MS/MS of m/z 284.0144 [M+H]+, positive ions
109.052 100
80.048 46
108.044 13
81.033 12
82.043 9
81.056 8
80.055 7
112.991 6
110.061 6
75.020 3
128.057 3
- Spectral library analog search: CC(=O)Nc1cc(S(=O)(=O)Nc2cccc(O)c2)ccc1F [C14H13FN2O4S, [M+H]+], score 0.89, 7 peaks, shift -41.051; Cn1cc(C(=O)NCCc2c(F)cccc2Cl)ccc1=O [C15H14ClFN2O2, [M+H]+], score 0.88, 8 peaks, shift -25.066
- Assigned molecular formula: C12H10ClNO3S
- Give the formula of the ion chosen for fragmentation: C12H11ClNO3S+
- What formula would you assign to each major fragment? 110.061 C6H8NO+; 109.052 C6H7NO+; 108.044 C6H6NO+; 81.056 C5H7N+; 80.048 C5H6N+
- Report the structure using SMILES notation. O=S(=O)(Nc1cccc(O)c1)c1ccc(Cl)cc1
- MS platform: Bruker timsTOF Pro 2
- Collision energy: 60 eV
- Collision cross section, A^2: 160.0
